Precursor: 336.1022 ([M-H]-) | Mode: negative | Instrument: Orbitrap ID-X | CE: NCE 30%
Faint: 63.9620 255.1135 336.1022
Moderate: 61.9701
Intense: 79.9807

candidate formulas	C15H19N3O4S (-0.4 ppm), C10H17ClF5N5 (+0.6 ppm), C14H17FN5O2P (-2.7 ppm), C15H17ClFN5O (-3.2 ppm), C17H20ClNO4 (+4.1 ppm); 36 CHNOPSFCl formulas within 5 ppm
formula	C15H19N3O4S
name	N-cyclopropyl-4-(3-sulfamoylpyrrolidine-1-carbonyl)benzamide
smiles	NS(=O)(=O)C1CCN(C(=O)c2ccc(C(=O)NC3CC3)cc2)C1
